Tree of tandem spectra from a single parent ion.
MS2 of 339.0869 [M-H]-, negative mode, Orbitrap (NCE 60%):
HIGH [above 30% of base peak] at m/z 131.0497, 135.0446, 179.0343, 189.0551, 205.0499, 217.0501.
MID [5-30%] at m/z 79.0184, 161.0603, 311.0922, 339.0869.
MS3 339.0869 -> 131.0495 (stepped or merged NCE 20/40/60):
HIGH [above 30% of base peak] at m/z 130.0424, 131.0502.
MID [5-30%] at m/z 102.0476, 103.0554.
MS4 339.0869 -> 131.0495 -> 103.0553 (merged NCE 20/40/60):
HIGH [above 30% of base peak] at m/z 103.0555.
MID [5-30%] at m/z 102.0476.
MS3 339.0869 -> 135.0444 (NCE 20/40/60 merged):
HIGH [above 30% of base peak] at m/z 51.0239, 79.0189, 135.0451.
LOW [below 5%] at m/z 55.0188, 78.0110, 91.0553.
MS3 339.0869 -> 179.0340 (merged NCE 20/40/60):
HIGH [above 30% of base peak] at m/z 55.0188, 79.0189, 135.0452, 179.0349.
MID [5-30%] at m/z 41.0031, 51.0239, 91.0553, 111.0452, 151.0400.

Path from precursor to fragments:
C19H15O6- -(C11H8O4)-> C8H7O2-
formula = C19H16O6
np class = Polyketides > Chromanes
smiles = Cc1c(O)c(C)c2occ(Cc3ccc4c(c3)OCO4)c(=O)c2c1O
name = Methylophiopogonone A
main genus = Ophiopogon
